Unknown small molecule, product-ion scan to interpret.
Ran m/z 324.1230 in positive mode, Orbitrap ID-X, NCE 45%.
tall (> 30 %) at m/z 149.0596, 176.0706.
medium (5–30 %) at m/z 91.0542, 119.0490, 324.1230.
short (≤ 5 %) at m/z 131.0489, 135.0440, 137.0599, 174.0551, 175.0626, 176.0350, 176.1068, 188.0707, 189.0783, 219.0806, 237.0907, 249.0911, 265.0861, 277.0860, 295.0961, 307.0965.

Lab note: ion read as [M+H]+, so M = 324.1230 - 1.0073 = 323.1157 Da.
Considering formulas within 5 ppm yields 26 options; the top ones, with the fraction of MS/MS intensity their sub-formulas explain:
C19H17NO4 -0.1 ppm, 100%
C9H15F2N7O4 +1.1 ppm, 100%
C12H17N7O2S -2.2 ppm, 99%
C14H18ClN5O2 +2.5 ppm, 99%
Tie-break: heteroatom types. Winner C19H17NO4 (-0.1 ppm, RDBE 12); runner-up C9H15F2N7O4 needs more element kinds.
Fragment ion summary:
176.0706 C10H10NO2+, loss of C9H8O2
174.0551 C10H8NO2+, loss of C9H10O2
149.0596 C9H9O2+, loss of C10H9NO2
119.0490 C8H7O+, loss of C11H11NO3
91.0542 C7H7+, loss of C12H11NO4; benzyl/tropylium
Output: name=(S)-Stylopine; formula=C19H17NO4; smiles=c1cc2c(c3c1CC1c4cc5c(cc4CCN1C3)OCO5)OCO2
Class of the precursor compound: Protoberberine alkaloids and derivatives
